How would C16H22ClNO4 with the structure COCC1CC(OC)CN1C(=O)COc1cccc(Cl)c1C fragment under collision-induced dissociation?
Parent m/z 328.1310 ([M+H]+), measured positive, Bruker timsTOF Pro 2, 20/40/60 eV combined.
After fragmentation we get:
296.1052 100 C15H19ClNO3+
328.1313 69 C16H23ClNO4+
155.0953 33 C8H13NO2+
125.0164 28 C7H6Cl+
155.0269 13 C8H8ClO+
125.0845 13 C7H11NO+
82.0659 11 C5H8N+
84.0453 10 C4H6NO+
97.0892 8 C6H11N+
126.0920 8 C7H12NO+
114.0922 7 C6H12NO+
80.0503 7 C5H6N+
158.1185 7 C8H16NO2+
268.1105 7 C14H19ClNO2+
124.0768 5 C7H10NO+
142.0871 5 C7H12NO2+
